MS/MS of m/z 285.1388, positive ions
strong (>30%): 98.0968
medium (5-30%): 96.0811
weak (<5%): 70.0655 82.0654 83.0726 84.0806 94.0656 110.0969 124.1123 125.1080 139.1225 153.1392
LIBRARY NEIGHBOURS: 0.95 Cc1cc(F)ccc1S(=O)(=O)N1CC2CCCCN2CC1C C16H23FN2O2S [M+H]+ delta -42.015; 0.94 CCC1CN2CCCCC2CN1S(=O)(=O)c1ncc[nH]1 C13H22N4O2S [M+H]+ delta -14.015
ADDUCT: [M+H]+
FORMULA: C12H20N4O2S
FRAGMENTS: 98.0968 C6H12N+, 96.0811 C6H10N+, 70.0655 C4H8N+
GROUPS: tertiary amine, sulfonamide, piperidine, piperazine, imidazole
SMILES: CC1CN2CCCCC2CN1S(=O)(=O)c1ncc[nH]1
INSTRUMENT: Bruker timsTOF Pro 2
COLLISION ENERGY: 60 eV
CCS: 157.6
